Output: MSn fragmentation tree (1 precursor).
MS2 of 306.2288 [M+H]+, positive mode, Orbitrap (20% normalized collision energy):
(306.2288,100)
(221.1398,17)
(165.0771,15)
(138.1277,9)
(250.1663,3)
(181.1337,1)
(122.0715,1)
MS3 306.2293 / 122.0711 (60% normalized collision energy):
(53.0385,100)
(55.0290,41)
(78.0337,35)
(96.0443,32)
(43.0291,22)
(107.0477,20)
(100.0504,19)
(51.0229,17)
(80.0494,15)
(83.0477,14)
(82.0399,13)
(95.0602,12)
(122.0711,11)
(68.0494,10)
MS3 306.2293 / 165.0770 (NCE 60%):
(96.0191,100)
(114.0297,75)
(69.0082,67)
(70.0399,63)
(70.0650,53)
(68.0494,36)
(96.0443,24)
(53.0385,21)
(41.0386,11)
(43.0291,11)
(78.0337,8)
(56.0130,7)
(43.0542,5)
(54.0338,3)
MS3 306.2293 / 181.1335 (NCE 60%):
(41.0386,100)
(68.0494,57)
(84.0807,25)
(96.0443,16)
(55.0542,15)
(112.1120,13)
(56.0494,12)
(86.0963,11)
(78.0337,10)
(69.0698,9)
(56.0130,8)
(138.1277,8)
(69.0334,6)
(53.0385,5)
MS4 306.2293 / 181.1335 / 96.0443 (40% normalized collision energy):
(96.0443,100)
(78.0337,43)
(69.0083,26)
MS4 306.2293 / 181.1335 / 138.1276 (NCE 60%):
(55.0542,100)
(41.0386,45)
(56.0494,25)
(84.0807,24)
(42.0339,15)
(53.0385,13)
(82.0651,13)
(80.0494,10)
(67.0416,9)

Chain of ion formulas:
C16H28N5O+, minus C10H20N2O gives C6H8N3+
C16H28N5O+, minus C9H19N gives C7H9N4O+
C16H28N5O+, minus C6H11N3 gives C10H17N2O+, minus C5H11N gives C5H6NO+
C16H28N5O+, minus C6H11N3 gives C10H17N2O+, minus CHNO gives C9H16N+
Q: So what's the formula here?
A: C16H27N5O
Q: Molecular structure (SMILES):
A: CC(C)(C)n1cnc(C(=O)NC2CC(N3CCCCC3)C2)n1
